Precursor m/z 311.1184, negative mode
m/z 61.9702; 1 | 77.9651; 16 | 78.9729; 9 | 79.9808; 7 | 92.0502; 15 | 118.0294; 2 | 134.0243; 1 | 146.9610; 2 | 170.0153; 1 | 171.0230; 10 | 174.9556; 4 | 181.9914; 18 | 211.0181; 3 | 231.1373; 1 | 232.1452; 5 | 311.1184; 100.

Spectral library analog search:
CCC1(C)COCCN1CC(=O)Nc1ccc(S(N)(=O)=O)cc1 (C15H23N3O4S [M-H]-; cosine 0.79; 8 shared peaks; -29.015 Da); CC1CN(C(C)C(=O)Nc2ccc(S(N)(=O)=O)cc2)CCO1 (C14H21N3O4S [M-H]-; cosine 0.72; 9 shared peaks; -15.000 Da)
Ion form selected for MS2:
[M-H]-
Neutral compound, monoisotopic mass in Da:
312.1256
What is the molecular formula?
C13H20N4O3S
Which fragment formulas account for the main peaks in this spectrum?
232.1452 C13H18N3O-, 181.9914 C7H4NO3S-, 171.0230 C6H7N2O2S-, 92.0502 C6H6N-, 79.9808 H2NO2S-, 78.9729 HNO2S-, 77.9651 NO2S-
rdbe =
6
Key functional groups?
amide, tertiary amine, sulfonamide, benzene ring, piperazine
Any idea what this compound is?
2-(4-methylpiperazin-1-yl)-N-(4-sulfamoylphenyl)acetamide
Propose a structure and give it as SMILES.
CN1CCN(CC(=O)Nc2ccc(S(N)(=O)=O)cc2)CC1
Instrument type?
Orbitrap ID-X
CE:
stepped or merged NCE 20/60
